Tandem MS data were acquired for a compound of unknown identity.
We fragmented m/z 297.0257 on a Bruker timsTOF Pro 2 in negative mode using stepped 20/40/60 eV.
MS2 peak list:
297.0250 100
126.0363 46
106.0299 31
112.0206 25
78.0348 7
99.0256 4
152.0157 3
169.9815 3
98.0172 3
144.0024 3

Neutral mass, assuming [M-H]-: 297.0257 + 1.0073 = 298.0330 Da.
At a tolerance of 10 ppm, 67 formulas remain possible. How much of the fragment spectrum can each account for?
C16H11ClN2S -0.6 ppm, 100%
C8H6F4N4O4 +1.5 ppm, 100%
C13H9ClF2N2O2 +3.1 ppm, 100%
Fragments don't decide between C13H9ClF2N2O2 and C16H11ClN2S here. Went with C13H9ClF2N2O2 (+3.1 ppm, RDBE 9).
Working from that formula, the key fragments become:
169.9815 C7H2ClFNO-, loss of C6H6FNO
152.0157 C7H3FNO2-, loss of C6H5ClFN
126.0363 C6H5FNO-, loss of C7H3ClFNO
112.0206 C5H3FNO-, loss of C8H5ClFNO
106.0299 C6H4NO-, loss of C7H4ClF2NO
78.0348 C5H4N-, loss of C8H4ClF2NO2
Parts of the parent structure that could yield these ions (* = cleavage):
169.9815 *C(=O)Nc1ccc(F)cc1Cl
152.0157 *C(=O)Cn1cc(F)ccc1=O
126.0363 *Cn1cc(F)ccc1=O
112.0206 *n1cc(F)ccc1=O
What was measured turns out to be O=C(Cn1cc(F)ccc1=O)Nc1ccc(F)cc1Cl, i.e. C13H9ClF2N2O2.
